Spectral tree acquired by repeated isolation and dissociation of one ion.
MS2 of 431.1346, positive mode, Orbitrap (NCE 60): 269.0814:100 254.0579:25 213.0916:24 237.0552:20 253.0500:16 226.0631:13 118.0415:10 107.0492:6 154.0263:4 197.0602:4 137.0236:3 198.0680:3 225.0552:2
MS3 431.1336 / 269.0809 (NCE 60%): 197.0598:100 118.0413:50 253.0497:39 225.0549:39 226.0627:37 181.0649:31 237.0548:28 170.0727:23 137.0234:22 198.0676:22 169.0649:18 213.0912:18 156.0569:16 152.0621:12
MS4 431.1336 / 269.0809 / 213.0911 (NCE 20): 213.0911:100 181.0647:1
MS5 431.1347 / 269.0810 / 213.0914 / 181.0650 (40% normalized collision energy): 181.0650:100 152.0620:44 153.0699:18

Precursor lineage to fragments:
C22H23O9+, minus C6H10O5 gives C16H13O4+, minus C2O2 gives C14H13O2+, minus CH4O gives C13H9O+
{"adduct": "[M+H]+", "formula": "C22H22O9", "class": "Isoflavonoids / Isoflavonoid O-glycosides", "smiles": "OCC1OC(Oc2ccc3c(=O)c(-c4ccc(OC)cc4)coc3c2)C(O)C(O)C1O", "name": "Ononin"}
